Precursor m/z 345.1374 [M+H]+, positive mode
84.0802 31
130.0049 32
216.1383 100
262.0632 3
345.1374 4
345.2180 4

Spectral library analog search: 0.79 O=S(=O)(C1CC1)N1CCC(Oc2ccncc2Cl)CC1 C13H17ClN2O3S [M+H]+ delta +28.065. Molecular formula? C19H21ClN2O2. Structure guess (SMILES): O=C(CCc1ccccc1)N1CCC(Oc2ccncc2Cl)CC1. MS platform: Orbitrap ID-X. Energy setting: 15% (normalized).
